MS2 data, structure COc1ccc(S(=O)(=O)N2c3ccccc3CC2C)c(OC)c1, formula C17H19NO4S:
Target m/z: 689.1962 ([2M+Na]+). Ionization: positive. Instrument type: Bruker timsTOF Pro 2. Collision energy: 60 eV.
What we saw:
131.048 / 6
132.079 / 2
155.071 / 34
160.049 / 3
176.044 / 3
224.011 / 9
225.019 / 52
356.094 / 100
Collision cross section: 250.8
